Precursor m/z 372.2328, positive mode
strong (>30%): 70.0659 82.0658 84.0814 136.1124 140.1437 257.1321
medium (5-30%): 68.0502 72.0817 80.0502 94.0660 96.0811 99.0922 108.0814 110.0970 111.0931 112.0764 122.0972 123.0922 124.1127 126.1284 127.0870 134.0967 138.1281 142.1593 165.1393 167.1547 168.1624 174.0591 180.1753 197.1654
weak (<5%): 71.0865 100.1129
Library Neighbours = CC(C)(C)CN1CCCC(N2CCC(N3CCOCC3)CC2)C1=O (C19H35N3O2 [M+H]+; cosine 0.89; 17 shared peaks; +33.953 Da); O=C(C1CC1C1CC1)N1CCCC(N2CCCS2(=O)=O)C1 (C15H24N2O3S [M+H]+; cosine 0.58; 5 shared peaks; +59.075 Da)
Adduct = [M+H]+
Neutral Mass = 371.2243
Candidate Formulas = C16H27F2N7O (+2.7 ppm), C18H33N3O3S (+3.4 ppm), C20H34ClNO3 (+7.5 ppm), C15H35ClFN5S (-8.2 ppm), C16H32F3N3OS (+10.0 ppm); 36 CHNOPSFCl formulas within 10 ppm
Formula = C18H33N3O3S
Name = 2-[1'-(2,2-dimethylpropyl)-2'-oxo-[1,3'-bipiperidin]-4-yl]-1lambda6,2-thiazolidine-1,1-dione
Smiles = CC(C)(C)CN1CCCC(N2CCC(N3CCCS3(=O)=O)CC2)C1=O
Instrument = Bruker timsTOF Pro 2
Collision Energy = 60 eV
Ccs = 188.8
